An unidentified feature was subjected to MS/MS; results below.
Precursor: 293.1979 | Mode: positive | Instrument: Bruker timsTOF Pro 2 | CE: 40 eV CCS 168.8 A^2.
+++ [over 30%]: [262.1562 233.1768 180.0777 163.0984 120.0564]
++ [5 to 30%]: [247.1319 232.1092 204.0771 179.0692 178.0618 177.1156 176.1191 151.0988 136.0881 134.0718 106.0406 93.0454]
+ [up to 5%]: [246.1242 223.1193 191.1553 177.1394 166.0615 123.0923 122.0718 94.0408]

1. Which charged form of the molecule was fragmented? [M+H]+
2. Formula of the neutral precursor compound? C15H24N4O2
3. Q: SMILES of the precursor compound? COC(=O)c1nccc(N2CCN(C)C(C(C)(C)C)C2)n1
4. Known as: methyl 4-(3-tert-butyl-4-methylpiperazin-1-yl)pyrimidine-2-carboxylate
